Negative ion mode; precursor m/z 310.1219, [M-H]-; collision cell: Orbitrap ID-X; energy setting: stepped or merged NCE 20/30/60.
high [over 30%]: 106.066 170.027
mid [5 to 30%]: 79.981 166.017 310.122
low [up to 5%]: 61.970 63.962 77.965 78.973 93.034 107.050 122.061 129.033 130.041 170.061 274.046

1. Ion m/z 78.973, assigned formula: HNO2S-
2. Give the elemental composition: C14H21N3O3S
3. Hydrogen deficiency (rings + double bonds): 6
4. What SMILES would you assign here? Cc1ccc(S(=O)(=O)NC(=O)NN2CCCCCC2)cc1
5. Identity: tolazamide
